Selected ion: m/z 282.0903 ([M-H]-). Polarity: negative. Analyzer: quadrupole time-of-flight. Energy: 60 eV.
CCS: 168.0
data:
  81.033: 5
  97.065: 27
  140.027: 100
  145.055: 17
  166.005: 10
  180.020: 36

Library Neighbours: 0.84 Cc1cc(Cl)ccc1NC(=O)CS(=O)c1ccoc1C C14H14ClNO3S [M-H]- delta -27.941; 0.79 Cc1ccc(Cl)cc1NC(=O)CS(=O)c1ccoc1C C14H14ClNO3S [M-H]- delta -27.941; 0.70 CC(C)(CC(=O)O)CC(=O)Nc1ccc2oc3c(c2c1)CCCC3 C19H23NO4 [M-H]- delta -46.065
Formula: C14H18ClNO3
Smiles: Cc1ccc(NC(=O)CC(C)(C)CC(=O)O)cc1Cl
